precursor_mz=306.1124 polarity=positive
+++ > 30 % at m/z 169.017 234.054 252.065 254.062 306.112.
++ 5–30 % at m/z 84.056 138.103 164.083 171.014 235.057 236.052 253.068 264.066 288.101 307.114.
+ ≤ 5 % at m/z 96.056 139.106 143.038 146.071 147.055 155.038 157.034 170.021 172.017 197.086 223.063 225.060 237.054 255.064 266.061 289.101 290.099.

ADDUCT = [M+H]+
NEUTRAL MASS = 305.1043
FORMULA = C14H16ClN5O
FRAGMENTS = 252.065 C10H11ClN5O+; 234.054 C10H9ClN5+; 169.017 C7H6ClN2O+
GROUPS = amide; pyrazole; aryl chloride
SMILES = O=C(Nc1ccnn1CC1CC1)c1[nH]nc(C2CC2)c1Cl
INSTRUMENT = Bruker timsTOF Pro 2
COLLISION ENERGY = 20 eV
CCS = 174.7
